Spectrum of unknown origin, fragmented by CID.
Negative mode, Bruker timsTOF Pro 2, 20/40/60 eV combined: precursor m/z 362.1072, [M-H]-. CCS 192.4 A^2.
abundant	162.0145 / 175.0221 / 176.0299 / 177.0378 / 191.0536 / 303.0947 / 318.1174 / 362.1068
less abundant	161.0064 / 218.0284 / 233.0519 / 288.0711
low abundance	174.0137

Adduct [M-H]- -> M = 362.1072 + 1.0073 = 363.1145 Da
formula_candidates=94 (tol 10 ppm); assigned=C18H21NO5S; error=+1.2 ppm; rdbe=9
Reading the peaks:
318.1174 C17H20NO3S-, loss of carbon dioxide (CO2)
303.0947 C16H17NO3S-, loss of C2H3O2
177.0378 C10H9OS-, loss of C8H11NO4
176.0299 C10H8OS-, loss of C8H12NO4
162.0145 C9H6OS-, loss of C9H14NO4
Assigned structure COc1ccc2sc(C(=O)N(CC(=O)O)C3CCOCC3)c(C)c2c1; molecular formula C18H21NO5S.
